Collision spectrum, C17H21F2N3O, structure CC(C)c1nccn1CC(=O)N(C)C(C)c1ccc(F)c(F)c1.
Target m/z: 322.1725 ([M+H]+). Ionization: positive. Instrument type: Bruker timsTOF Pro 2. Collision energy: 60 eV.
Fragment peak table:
(151.0874, 0.077) [C8H11N2O+] (141.0522, 0.914) [C8H7F2+] (127.0364, 0.208) [C7H5F2+] (123.0930, 0.216) (121.0459, 0.302) (115.0366, 0.099) [C6H5F2+] (111.0927, 1.000) [C6H11N2+] (109.0772, 0.636) (108.0691, 0.085) (107.0614, 0.087) (101.0397, 0.586) (96.0693, 0.629) [C5H8N2+] (95.0615, 0.380) (91.0554, 0.117) (81.0462, 0.118) (69.0462, 0.067) [C3H5N2+]
Collision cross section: 175.7
